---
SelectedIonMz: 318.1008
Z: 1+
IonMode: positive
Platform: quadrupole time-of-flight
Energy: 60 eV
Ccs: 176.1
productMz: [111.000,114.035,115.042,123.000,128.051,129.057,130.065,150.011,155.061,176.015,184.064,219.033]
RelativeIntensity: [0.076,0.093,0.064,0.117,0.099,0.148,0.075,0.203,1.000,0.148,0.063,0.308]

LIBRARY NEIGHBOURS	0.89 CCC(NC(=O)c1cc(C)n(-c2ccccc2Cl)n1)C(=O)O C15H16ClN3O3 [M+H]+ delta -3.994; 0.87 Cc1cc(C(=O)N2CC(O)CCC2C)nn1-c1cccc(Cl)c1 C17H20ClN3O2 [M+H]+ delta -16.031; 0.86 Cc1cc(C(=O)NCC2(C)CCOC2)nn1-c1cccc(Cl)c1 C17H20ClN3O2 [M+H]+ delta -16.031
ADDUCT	[M+H]+
CANDIDATE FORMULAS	C16H16ClN3O2 (+1.3 ppm), C13H17ClFN3O3 (-2.3 ppm), C8H20ClN5O4S (+3.4 ppm), C11H18F3NO4S (+8.4 ppm); 56 CHNOPSFCl formulas within 10 ppm
FORMULA	C16H16ClN3O2
FRAGMENTS	219.033 C11H8ClN2O+; 111.000 C6H4Cl+
SMILES	Cc1cc(C(=O)N2CCC23COC3)nn1-c1ccc(Cl)cc1
